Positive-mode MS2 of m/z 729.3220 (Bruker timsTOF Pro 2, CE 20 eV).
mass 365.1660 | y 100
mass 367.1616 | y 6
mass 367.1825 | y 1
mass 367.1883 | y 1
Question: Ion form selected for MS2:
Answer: [2M+H]+
Question: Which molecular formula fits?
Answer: C17H24N4O3S
